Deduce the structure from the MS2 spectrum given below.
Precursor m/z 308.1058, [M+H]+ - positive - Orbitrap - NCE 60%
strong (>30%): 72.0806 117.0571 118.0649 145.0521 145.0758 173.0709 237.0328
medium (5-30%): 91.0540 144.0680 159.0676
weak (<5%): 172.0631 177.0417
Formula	C14H17N3O3S
Smiles	C1CCN(S(=O)(=O)NCc2ccc(-c3ccco3)nc2)C1
